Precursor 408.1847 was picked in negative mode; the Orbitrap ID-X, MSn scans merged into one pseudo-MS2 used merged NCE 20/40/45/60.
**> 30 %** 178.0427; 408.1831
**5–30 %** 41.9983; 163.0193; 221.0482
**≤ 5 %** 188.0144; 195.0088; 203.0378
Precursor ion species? [M-H]-. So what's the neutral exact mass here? 409.1921. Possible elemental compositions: C24H28ClN3O (-0.3 ppm), C19H25F2N5O3 (-1.4 ppm), C18H33Cl2F4N (-1.6 ppm), C19H28ClF4N3 (+2.9 ppm); 45 CHNOPSFCl formulas within 5 ppm. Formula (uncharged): C24H28ClN3O. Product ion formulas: 221.0482 C11H10ClN2O-; 178.0427 C10H9ClN-; 41.9983 CNO-. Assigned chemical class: Piperidines / Phenylpiperidines. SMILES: CCc1c(C(=O)NCCc2ccc(N3CCCCC3)cc2)[nH]c2ccc(Cl)cc12.
